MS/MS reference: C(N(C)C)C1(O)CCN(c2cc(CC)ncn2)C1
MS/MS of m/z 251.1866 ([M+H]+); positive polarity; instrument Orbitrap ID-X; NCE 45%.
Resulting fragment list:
msms = [(58.0651, 1.00, "C3H8N+"), (60.0807, 0.06, "C3H10N+"), (136.0870, 0.17, "C7H10N3+"), (138.1026, 0.06, "C7H12N3+"), (150.1026, 0.12, "C8H12N3+"), (188.1183, 0.26, "C11H14N3+"), (189.1261, 0.38, "C11H15N3+"), (192.1132, 0.27, "C10H14N3O+"), (194.1288, 0.06, "C10H16N3O+"), (206.1289, 0.09, "C11H16N3O+"), (233.1763, 0.31, "C13H21N4+"), (251.1867, 0.27, "C13H23N4O+")]
